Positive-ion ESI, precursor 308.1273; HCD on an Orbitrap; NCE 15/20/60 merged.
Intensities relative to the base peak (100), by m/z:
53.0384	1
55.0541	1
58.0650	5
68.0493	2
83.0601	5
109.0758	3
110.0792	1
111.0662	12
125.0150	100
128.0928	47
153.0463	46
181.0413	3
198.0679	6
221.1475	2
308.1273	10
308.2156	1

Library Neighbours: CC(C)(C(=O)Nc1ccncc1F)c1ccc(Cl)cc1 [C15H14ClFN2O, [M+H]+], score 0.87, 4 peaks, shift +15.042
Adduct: [M+H]+
Formula: C14H18ClN5O
Smiles: CC(Cc1ccccc1Cl)C(=O)NC(C)(C)c1nn[nH]n1
